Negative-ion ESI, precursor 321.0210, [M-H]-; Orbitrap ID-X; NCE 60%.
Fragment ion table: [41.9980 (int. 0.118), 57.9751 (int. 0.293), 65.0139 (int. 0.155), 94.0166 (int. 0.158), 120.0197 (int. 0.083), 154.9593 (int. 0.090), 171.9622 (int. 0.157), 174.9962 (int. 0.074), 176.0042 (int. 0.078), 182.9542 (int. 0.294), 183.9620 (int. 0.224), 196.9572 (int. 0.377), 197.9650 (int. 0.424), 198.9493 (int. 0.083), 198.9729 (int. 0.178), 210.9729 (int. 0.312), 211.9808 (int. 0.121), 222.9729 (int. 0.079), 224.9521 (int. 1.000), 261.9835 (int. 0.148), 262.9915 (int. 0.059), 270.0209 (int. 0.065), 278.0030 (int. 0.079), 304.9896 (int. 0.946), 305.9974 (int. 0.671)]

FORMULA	C13H11ClN4O2S
GROUPS	amide, methoxy, benzene ring, pyrazole, thiazole, aryl chloride
SMILES	COc1ccc(Cl)c2sc(NC(=O)c3ccnn3C)nc12
